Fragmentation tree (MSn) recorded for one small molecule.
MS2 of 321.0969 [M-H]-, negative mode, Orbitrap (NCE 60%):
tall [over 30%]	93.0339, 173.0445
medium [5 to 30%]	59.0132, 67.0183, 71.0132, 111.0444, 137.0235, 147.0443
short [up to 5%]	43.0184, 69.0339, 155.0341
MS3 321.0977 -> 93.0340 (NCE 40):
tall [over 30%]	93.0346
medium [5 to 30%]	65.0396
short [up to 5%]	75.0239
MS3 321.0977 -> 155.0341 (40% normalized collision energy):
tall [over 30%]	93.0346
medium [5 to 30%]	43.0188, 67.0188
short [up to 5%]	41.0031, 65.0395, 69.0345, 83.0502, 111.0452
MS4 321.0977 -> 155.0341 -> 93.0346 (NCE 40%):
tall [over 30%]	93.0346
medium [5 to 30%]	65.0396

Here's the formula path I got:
C16H17O7- -(C10H12O6)-> C6H5O-
C16H17O7- -(C9H10O3)-> C7H7O4- -(CH2O3)-> C6H5O-
Formula: C16H18O7
Class: Organic oxygen compounds > Organooxygen compounds
Name: 4-O-Cinnamoylquinic acid
Smiles: O=C(C=Cc1ccccc1)OC1C(O)CC(O)(C(=O)O)CC1O
Main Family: Santalaceae
